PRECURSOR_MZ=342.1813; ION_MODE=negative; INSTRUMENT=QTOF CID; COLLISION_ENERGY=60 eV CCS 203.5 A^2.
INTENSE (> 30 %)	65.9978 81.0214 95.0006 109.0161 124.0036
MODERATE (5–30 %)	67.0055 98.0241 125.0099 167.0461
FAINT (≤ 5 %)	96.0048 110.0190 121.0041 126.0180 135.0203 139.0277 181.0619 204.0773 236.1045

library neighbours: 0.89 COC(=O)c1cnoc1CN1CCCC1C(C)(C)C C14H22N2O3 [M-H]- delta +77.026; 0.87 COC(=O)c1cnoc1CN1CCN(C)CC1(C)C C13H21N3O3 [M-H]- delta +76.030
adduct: [M-H]-
neutral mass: 343.1896
formula: C19H25N3O3
precursor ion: C19H24N3O3-
rdbe: 9
smiles: COC(=O)c1cnoc1CN1CCC(C)N(Cc2ccccc2)CC1
